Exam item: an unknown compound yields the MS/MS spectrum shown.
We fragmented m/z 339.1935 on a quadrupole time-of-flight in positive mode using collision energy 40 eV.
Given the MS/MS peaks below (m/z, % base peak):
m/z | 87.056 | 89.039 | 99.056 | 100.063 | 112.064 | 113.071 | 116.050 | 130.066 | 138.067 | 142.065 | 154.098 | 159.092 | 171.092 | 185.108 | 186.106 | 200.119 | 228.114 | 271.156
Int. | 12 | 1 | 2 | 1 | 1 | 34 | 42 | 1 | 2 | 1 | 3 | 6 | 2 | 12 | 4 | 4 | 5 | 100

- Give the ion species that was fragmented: [M+H]+
- Give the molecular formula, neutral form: C18H22N6O
- Best-matching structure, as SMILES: C(#N)c1ccc(CN2CCN(C(=O)NCCn3ccnc3)CC2)cc1
- Give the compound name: 4-[(4-cyanophenyl)methyl]-N-[2-(1H-imidazol-1-yl)ethyl]piperazine-1-carboxamide
